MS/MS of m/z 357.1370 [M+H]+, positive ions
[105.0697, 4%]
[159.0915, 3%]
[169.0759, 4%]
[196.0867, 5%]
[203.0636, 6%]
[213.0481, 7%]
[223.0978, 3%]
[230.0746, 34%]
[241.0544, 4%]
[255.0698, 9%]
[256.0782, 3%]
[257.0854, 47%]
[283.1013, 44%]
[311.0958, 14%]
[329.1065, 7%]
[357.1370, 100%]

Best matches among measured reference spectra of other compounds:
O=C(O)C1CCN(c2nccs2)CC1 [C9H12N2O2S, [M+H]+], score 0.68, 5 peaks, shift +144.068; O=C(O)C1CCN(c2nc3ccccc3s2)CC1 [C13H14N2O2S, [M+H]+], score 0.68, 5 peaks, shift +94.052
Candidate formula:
C18H20N4O2S
Parent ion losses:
C2H4 (ethylene) to 329.1065, C2H6O (ethanol) to 311.0958
Which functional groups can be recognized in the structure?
ester; thioether; benzene ring; pyrazole; pyrimidine
Structural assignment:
CCOC(=O)C(C)Sc1ncnc2c1cnn2-c1ccc(C)cc1C
MS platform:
Orbitrap ID-X, MSn scans merged into one pseudo-MS2
Collision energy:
NCE 20/40/45/60 merged
